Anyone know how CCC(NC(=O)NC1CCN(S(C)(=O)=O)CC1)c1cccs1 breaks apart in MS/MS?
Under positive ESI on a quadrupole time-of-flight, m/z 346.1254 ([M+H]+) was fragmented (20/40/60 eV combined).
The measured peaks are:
262.1233 / 9 "C10H20N3O3S+", 205.0648 / 8 "C7H13N2O3S+", 181.0822 / 3, 179.0859 / 32, 162.0589 / 27 "C6H12NO2S+", 127.0385 / 6, 125.0426 / 100 "C7H9S+", 108.0119 / 7 "C2H6NO2S+", 99.0068 / 5, 97.0110 / 87 "C5H5S+", 91.0543 / 4, 84.0809 / 14 "C5H10N+"
Collision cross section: 174.6
